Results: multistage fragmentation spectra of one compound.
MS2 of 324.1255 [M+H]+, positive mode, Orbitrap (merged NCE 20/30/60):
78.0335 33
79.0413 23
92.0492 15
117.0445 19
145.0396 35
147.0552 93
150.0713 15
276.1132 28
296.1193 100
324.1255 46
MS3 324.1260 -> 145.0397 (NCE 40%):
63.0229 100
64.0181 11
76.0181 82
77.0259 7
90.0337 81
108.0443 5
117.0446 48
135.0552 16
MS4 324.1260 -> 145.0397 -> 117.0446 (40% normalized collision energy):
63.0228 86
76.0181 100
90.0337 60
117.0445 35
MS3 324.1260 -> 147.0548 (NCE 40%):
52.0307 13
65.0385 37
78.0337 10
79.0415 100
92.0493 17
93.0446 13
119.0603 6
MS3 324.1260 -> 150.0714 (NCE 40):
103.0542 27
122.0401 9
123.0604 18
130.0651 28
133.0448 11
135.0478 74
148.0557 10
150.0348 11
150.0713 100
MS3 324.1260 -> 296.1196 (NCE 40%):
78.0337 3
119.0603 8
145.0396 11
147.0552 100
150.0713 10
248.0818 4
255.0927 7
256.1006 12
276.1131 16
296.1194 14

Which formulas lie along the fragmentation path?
C17H15FN5O+ -(C9H10FN3)-> C8H5N2O+ -(CO)-> C7H5N2+
C17H15FN5O+ -(C9H8FN3)-> C8H7N2O+
C17H15FN5O+ -(C8H6N4O)-> C9H9FN+
C17H15FN5O+ -(N2)-> C17H15FN3O+
FORMULA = C17H14FN5O
SMILES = O=C(c1cncc(-n2ccnn2)c1)N1CCCc2ccc(F)cc21
